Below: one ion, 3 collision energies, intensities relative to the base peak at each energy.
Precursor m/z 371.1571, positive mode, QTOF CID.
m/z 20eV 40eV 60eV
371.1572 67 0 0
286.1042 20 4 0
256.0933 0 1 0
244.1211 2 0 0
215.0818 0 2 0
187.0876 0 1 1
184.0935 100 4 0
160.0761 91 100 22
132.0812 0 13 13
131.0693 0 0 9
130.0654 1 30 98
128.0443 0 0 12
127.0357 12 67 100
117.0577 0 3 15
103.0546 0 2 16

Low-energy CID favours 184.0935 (C10H12F2N+), whereas high-energy CID favours 127.0357 (C7H5F2+).
ADDUCT: [M+H]+
FORMULA: C21H20F2N2O2
SMILES: COc1cccc2[nH]cc(CC(=O)N(Cc3ccc(F)cc3F)C3CC3)c12
